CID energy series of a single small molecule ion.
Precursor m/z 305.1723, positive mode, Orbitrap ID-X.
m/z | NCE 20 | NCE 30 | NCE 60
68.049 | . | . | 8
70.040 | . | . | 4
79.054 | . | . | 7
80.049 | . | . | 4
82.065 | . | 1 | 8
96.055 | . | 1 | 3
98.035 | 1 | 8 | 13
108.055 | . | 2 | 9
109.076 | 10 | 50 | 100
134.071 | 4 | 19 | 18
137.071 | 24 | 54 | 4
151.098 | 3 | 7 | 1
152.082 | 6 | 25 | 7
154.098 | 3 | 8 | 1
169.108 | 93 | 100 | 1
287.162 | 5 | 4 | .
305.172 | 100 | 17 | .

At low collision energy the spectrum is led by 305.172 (C14H21N6O2+); at high energy, 109.076 (C6H9N2+) takes over.
Adduct: [M+H]+
Fragments: 169.108 C7H13N4O+, 152.082 C7H10N3O+, 137.071 C7H9N2O+, 134.071 C7H8N3+, 109.076 C6H9N2+, 98.035 C3H4N3O+
Formula: C14H20N6O2
Smiles: c1(C)cc(C)n(CC(=O)NCC2CCC(c3ncn[nH]3)O2)n1
